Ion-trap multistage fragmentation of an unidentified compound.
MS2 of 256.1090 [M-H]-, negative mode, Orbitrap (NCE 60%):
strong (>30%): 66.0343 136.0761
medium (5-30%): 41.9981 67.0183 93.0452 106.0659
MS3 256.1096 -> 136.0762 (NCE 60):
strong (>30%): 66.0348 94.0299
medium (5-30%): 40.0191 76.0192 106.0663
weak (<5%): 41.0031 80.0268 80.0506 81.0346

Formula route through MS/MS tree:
C14H14N3O2- -(C6H4N2O)-> C8H10NO-
{"formula": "C14H15N3O2", "smiles": "O=C(Nc1ccncc1)N1CCCC1c1ccco1"}
